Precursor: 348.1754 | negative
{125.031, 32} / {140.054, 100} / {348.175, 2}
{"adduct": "[M-H]-", "neutral_mass": "349.1824", "candidate_formulas": "C18H27N3O2S (+0.8 ppm), C15H25F6NO (-3.9 ppm), C13H27F4N3OS (+4.5 ppm); 38 CHNOPSFCl formulas within 10 ppm", "formula": "C18H27N3O2S", "smiles": "C1CCC(C(=O)NCc2nc(C(C)(C)C)cs2)CN1C(=O)C1CC1", "instrument": "Bruker timsTOF Pro 2", "collision_energy": "40 eV", "ccs": "197.7"}
